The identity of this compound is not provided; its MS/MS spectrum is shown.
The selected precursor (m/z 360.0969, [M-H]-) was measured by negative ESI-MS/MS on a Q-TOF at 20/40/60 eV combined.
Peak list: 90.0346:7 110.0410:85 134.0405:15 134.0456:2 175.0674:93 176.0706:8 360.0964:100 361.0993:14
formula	C18H14F3N3O2
name	N-[4-(difluoromethoxy)phenyl]-1-(3-fluorophenyl)-5-methyl-1H-pyrazole-3-carboxamide
smiles	Cc1cc(C(=O)Nc2ccc(OC(F)F)cc2)nn1-c1cccc(F)c1
